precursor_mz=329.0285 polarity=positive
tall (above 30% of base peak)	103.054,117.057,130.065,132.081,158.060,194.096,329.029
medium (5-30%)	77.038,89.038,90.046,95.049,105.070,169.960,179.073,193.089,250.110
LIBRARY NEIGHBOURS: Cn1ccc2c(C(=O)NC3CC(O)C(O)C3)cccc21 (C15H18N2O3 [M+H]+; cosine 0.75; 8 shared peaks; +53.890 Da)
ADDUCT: [M+H]+
FORMULA: C16H13BrN2O
FRAGMENTS: 194.096 C14H12N+; 158.060 C10H8NO+; 132.081 C9H10N+; 130.065 C9H8N+; 117.057 C8H7N+
RDBE: 11
SMILES: Cc1ccc(C2C=NN(c3ccc(Br)cc3)C2=O)cc1
NAME: 2-(4-bromophenyl)-4-(4-methylphenyl)-2,4-dihydro-3H-pyrazol-3-one
INSTRUMENT: Orbitrap ID-X, MSn scans merged into one pseudo-MS2
COLLISION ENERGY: NCE 20/40/45/60 merged
